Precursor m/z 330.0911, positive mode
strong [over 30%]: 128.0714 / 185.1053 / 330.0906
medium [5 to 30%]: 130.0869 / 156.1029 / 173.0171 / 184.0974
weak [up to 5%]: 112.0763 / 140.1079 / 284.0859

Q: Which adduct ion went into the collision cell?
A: [M+H]+
Q: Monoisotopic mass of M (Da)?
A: 329.0830
Q: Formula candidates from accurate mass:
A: C15H17ClFNO4 (+2.5 ppm), C12H15N3O8 (-6.4 ppm), C13H16ClF4NO2 (+9.9 ppm); 70 CHNOPSFCl formulas within 10 ppm
Q: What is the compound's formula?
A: C15H17ClFNO4
Q: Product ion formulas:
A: 284.0859 C14H16ClFNO2+, 185.1053 C9H15NO3+, 173.0171 C8H7ClFO+, 156.1029 C8H14NO2+, 140.1079 C8H14NO+, 130.0869 C6H12NO2+, 128.0714 C6H10NO2+
Q: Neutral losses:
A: CH2O2 (formic acid (or H2O + CO)) to 284.0859
Q: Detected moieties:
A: carboxylic acid, amide, benzene ring, piperidine, aryl fluoride, aryl chloride
Q: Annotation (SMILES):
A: CC(Oc1ccc(F)cc1Cl)C(=O)N1CCC(C(=O)O)CC1
Q: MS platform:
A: Bruker timsTOF Pro 2
Q: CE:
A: 20 eV
Q: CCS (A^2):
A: 171.4
